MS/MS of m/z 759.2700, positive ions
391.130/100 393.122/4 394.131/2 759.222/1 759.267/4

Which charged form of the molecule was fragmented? [2M+Na]+. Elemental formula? C17H24N2O5S. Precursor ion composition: C34H48N4NaO10S2+. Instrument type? Bruker timsTOF Pro 2. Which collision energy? 20 eV. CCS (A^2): 262.0.
